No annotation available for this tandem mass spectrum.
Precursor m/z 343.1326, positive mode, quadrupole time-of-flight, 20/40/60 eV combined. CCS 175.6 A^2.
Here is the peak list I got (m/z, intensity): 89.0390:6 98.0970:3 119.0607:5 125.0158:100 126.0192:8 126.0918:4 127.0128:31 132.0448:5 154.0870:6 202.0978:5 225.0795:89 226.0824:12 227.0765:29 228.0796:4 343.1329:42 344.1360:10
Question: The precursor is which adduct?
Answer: [M+H]+
Question: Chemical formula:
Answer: C18H19ClN4O
Question: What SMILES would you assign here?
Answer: O=C(NCCCn1cnc2ccccc21)NCc1ccc(Cl)cc1
